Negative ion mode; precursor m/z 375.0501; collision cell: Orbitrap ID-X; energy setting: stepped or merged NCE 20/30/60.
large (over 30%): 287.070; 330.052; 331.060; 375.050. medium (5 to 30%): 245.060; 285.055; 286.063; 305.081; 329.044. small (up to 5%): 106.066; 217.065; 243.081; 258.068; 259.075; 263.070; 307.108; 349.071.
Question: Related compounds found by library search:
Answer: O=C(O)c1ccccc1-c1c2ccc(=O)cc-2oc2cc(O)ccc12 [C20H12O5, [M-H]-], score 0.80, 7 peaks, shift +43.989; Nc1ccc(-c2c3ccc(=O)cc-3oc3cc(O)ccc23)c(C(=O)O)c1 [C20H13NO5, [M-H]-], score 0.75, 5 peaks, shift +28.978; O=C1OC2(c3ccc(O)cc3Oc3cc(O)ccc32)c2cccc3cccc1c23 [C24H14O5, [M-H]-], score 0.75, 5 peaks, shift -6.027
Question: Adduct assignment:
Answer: [M-H]-
Question: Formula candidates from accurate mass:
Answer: C10H5F5N10O (+1.5 ppm), C21H12O7 (-2.5 ppm), C17H14ClFN4OS (+3.4 ppm), C18H12F3N2O2P (-3.9 ppm); 92 CHNOPSFCl formulas within 5 ppm
Question: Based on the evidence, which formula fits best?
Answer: C21H12O7
Question: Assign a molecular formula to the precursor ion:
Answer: C21H11O7-
Question: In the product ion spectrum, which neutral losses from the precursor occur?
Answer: CO2 (carbon dioxide) to 331.060, CH2O2 (formic acid (or H2O + CO)) to 329.044
Question: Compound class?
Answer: 1-benzopyrans
Question: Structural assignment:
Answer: c1c(O)ccc2c1Oc1cc(O)ccc1C21OC(=O)c2ccc(C(=O)O)cc21
Question: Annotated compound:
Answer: 6-Carboxyfluorescein
